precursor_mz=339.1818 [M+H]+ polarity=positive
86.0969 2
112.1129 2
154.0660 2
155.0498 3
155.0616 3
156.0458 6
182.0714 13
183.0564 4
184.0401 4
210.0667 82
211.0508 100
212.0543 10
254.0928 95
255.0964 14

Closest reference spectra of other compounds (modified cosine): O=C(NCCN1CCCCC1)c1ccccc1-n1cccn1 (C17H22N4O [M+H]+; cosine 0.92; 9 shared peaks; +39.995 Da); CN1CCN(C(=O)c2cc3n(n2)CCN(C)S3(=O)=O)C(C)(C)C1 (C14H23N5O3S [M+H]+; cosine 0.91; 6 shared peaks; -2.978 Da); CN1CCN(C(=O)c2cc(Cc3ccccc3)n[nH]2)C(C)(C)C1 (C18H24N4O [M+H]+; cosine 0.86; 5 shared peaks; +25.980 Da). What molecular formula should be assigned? C19H22N4O2. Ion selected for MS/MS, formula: C19H23N4O2+. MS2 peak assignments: 254.0928 C14H12N3O2+; 211.0508 C12H7N2O2+; 210.0667 C12H8N3O+. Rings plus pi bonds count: 11. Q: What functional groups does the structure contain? amide; tertiary amine; benzene ring; furan; pyrazole. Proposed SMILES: CCN(CCNC(=O)c1c[nH]nc1-c1cc2ccccc2o1)C1CC1. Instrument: Bruker timsTOF Pro 2. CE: 40 eV. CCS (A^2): 183.9.
